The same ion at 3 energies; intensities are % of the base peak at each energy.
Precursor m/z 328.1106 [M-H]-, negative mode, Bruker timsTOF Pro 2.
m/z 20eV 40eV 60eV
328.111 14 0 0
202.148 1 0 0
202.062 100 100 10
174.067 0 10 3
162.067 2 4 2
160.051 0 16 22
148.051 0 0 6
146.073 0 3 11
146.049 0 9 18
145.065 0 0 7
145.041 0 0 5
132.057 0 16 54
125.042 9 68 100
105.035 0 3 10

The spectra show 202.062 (C10H8N3O2-) as the strongest signal at low energy, with 125.042 (C7H6FO-) taking its place at high energy.
FRAGMENTS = 202.062 C10H8N3O2-, 160.051 C8H6N3O-, 146.049 C8H6N2O-, 132.057 C7H6N3-, 125.042 C7H6FO-, 105.035 C7H5O-
FORMULA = C17H16FN3O3
SMILES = Cc1ccc(F)c(OCC(=O)N2CC(=O)Nc3c(C)ccnc32)c1
